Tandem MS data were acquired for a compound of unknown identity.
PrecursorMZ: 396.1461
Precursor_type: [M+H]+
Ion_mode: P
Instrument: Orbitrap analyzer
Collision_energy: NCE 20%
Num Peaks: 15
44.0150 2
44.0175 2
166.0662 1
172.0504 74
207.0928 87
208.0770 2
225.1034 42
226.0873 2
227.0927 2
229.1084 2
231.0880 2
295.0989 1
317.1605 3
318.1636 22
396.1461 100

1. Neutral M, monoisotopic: 395.1394
2. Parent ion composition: C20H19FN5O3+
3. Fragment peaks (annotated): 225.1034 C11H14FN2O2+, 207.0928 C11H12FN2O+, 172.0504 C9H6N3O+
4. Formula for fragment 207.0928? C11H12FN2O+
5. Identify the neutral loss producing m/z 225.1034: C9H5N3O
6. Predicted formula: C20H18FN5O3
7. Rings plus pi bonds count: 14
8. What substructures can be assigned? amide; methoxy; benzene ring; pyridine; pyrazole; aryl fluoride
9. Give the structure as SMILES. COc1ccc(C2=NOC(CNC(=O)c3cn[nH]c3-c3ccncc3)C2)cc1F
